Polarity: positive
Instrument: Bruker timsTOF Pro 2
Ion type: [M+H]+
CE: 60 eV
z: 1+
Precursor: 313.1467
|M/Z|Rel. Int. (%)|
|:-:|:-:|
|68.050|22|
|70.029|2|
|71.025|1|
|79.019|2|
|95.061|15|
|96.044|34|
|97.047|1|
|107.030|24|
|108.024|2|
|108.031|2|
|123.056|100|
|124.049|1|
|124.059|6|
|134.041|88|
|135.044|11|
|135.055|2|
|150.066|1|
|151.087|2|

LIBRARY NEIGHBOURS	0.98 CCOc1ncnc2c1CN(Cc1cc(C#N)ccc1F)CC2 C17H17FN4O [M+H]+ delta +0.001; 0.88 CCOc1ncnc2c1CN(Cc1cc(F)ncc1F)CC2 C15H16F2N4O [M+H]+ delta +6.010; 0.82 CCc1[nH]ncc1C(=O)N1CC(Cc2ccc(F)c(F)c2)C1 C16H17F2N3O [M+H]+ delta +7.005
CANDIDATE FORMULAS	C17H17FN4O (+2.5 ppm), C15H22FN2O2P (-2.8 ppm), C16H21FO5 (+6.8 ppm), C14H27ClFO2P (-8.6 ppm), C15H27Cl2FO (-9.2 ppm); 35 CHNOPSFCl formulas within 10 ppm
FORMULA	C17H17FN4O
FRAGMENTS	134.041 C8H5FN+, 123.056 C6H7N2O+, 107.030 C7H4F+, 95.061 C5H7N2+, 68.050 C4H6N+
SMILES	CCOc1ncnc2c1CN(Cc1ccc(C#N)cc1F)CC2
